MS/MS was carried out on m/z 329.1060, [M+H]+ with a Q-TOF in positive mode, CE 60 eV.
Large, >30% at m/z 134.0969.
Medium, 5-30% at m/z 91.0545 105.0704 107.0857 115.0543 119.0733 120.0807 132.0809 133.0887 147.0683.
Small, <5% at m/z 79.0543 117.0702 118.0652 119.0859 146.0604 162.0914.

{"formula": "C18H17ClN2O2", "smiles": "Cc1cc(C)c(NC(=O)COc2ccc(C#N)cc2Cl)c(C)c1"}
